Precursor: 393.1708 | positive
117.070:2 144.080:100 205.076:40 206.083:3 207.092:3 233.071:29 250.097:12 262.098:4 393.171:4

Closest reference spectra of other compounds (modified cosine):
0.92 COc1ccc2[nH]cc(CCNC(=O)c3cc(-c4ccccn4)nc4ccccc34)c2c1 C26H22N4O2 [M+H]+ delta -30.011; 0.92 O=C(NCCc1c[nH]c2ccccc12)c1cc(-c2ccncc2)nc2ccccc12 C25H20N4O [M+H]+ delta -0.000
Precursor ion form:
[M+H]+
Candidate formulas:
C25H20N4O (-0.5 ppm), C14H23ClF2N8O (-4.1 ppm), C12H24F4N6O2S (+4.5 ppm); 58 CHNOPSFCl formulas within 5 ppm
So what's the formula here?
C25H20N4O
Top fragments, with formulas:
262.098 C16H12N3O+; 250.097 C15H12N3O+; 233.071 C15H9N2O+; 207.092 C14H11N2+; 205.076 C14H9N2+; 144.080 C10H10N+
What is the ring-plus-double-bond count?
18
Chemical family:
Quinolines and derivatives / Quinoline carboxamides
Elucidated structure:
c1ccc2[nH]cc(CCNC(=O)c3cc(-c4cccnc4)nc4ccccc34)c2c1
MS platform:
Orbitrap ID-X
CE:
45% (normalized)
